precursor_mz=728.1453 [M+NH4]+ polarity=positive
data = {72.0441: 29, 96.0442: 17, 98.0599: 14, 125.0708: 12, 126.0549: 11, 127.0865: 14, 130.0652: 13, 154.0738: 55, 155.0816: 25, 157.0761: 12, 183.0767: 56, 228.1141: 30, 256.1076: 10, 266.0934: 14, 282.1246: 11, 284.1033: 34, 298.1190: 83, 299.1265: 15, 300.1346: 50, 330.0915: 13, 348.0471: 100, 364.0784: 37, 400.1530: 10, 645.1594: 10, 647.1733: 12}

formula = C31H30N6O6S4
diagnostic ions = 130.0652 = indolylmethyl (quinolinium)
class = Indoles and derivatives / Pyrroloindoles
smiles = CN1C(=O)C2(Cc3cn(C45CC67SSC(CO)(C(=O)N6C4Nc4ccccc45)N(C)C7=O)c4ccccc34)SSC1(CO)C(=O)N2C
name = Chetomin
main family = Chaetomiaceae
instrument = Orbitrap ID-X
collision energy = NCE 15/20/60 merged
